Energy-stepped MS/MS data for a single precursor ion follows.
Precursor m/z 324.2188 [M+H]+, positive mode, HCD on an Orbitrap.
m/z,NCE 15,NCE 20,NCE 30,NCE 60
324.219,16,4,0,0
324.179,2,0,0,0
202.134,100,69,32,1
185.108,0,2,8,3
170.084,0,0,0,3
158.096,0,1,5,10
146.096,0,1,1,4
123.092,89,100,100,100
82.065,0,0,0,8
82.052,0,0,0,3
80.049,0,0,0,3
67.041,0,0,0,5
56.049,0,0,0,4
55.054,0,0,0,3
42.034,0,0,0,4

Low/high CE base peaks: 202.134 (C12H16N3+) / 123.092 (C7H11N2+).
Fragments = 202.134 C12H16N3+, 123.092 C7H11N2+
Formula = C19H25N5
Smiles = Cn1nc(C(C)Nc2cnn(-c3cc(C)ccc3C)c2C)cc1C
